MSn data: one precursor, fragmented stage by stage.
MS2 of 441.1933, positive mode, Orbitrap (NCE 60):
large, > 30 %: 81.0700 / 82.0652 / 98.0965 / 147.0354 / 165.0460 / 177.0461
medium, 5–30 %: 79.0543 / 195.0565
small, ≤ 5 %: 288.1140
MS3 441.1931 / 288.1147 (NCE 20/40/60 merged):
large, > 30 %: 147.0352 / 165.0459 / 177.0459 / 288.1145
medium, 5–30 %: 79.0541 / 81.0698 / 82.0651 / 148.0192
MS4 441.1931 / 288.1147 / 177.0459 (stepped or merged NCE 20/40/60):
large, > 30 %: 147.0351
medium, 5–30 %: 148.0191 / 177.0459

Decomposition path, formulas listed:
C23H26FN4O4+, minus C8H11NO2 gives C15H15FN3O2+, minus C6H9NO gives C9H6FN2O+
adduct: [M+H]+
formula: C23H25FN4O4
smiles: COc1ccc(NC(=O)N2CCC(Cn3cnc4cc(F)ccc4c3=O)CC2)c(OC)c1
